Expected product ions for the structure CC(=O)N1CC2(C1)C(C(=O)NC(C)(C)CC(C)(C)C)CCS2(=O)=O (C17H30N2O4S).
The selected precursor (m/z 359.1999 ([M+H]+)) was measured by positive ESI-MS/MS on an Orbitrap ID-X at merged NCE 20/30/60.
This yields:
```text
247.075	100
188.038	84
108.044	63
170.027	50
122.060	30
123.068	30
230.049	29
94.065	21
80.049	13
57.070	12
124.076	12
152.016	11
```
